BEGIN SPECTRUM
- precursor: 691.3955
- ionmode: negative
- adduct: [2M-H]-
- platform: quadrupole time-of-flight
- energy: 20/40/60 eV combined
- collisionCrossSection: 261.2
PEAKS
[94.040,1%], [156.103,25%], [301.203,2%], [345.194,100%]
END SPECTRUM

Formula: C18H26N4O3
Fragments: 345.194 C18H25N4O3-; 156.103 C8H14NO2-
Smiles: O=C(O)CCC1CCCCN1C(=O)C1CCN(c2cnccn2)CC1
